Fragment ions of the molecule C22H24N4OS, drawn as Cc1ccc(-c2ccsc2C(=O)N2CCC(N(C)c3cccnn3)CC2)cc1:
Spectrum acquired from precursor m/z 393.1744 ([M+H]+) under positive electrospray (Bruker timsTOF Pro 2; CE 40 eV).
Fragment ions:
**medium** 129.071
**tall** 173.043 [C11H9S+],201.038 [C12H9OS+]
Ion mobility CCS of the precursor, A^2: 191.2
